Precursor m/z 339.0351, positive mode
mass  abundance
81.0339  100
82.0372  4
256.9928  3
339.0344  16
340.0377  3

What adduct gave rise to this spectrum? [M+H]+. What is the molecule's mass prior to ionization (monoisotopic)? 338.0266. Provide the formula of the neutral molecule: C14H15BrN2O3. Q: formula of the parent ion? C14H16BrN2O3+. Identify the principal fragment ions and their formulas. 81.0339 C5H5O+. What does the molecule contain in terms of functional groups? amide; tertiary amine; piperazine; furan; aryl bromide. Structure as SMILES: O=C(c1coc(Br)c1)N1CCN(Cc2ccco2)CC1. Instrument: Bruker timsTOF Pro 2. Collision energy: 20 eV.
